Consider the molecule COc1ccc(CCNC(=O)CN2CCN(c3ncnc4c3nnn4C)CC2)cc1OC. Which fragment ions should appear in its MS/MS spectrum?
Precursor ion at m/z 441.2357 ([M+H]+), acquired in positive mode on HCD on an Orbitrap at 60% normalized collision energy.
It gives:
56.0492 <0.12> "C3H6N+"; 80.0491 <0.07> "C5H6N+"; 82.0648 <0.38> "C5H8N+"; 107.0600 <0.06> "C6H7N2+"; 120.0549 <0.03> "C6H6N3+"; 122.0709 <0.12> "C6H8N3+"; 134.0583 <0.43>; 134.0708 <0.07> "C7H8N3+"; 148.0866 <0.06> "C8H10N3+"; 149.0819 <0.46>; 150.0667 <0.06>; 151.0728 <0.10> "C5H7N6+"; 160.0741 <0.18>; 165.0908 <0.13> "C10H13O2+"; 175.0977 <0.17>; 177.0881 <0.77> "C7H9N6+"; 189.0883 <0.04> "C8H9N6+"; 203.1040 <1.00> "C9H11N6+"; 232.1306 <0.27> "C10H14N7+"
